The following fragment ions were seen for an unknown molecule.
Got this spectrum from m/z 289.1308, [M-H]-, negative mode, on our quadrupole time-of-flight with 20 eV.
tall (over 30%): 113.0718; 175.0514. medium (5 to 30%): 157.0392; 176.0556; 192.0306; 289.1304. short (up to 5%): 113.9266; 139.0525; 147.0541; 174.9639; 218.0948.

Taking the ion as [M-H]-, the neutral mass is 289.1308 + 1.0073 = 290.1381 Da.
Entry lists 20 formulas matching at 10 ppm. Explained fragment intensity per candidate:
C14H18N4O3 +0.6 ppm, 95%
C8H19N8O2P +4.2 ppm, 93%
C10H14N10O +9.9 ppm, 92%
The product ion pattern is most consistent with C14H18N4O3 (mass error +0.6 ppm, RDBE 8).
Given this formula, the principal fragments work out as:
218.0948 C11H12N3O2-, loss of C3H5NO
175.0514 C9H7N2O2-, loss of C5H10N2O
157.0392 C9H5N2O-, loss of C5H12N2O2
139.0525 C6H7N2O2-, loss of C8H10N2O
113.0718 C5H9N2O-, loss of C9H8N2O2
Give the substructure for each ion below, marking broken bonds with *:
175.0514 *C(=O)NCc1cccc(C(N)=O)c1
139.0525 *C(=O)N1CCNC(=O)CC1
113.0718 *N1CCNC(=O)CC1
Final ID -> NC(=O)c1cccc(CNC(=O)N2CCNC(=O)CC2)c1 | C14H18N4O3
Isomeric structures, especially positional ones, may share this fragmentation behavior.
